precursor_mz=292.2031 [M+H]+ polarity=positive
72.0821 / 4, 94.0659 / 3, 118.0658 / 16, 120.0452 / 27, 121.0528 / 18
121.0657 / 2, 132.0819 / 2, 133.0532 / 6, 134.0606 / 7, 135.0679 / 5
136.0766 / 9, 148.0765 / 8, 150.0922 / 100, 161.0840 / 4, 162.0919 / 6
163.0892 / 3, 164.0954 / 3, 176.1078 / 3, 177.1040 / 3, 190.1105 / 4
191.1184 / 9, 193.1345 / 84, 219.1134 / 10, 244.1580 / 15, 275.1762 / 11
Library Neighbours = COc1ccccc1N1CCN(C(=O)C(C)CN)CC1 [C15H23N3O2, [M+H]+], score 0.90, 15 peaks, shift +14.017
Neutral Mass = 291.1947
Candidate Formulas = C9H25N9S (+1.6 ppm), C16H25N3O2 (+3.9 ppm), C11H23F2N7 (-8.5 ppm); 10 CHNOPSFCl formulas within 10 ppm
Formula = C16H25N3O2
Fragments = 275.1762 C16H23N2O2+, 244.1580 C15H20N2O+, 219.1134 C12H15N2O2+, 193.1345 C11H17N2O+, 150.0922 C9H12NO+, 121.0528 C7H7NO+, 120.0452 C7H6NO+, 118.0658 C8H8N+
Groups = amide; methoxy; primary amine; aniline nitrogen; benzene ring; piperazine
Smiles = COc1ccccc1N1CCN(C(=O)C(C)(C)CN)CC1
Instrument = Bruker timsTOF Pro 2
Collision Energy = 40 eV
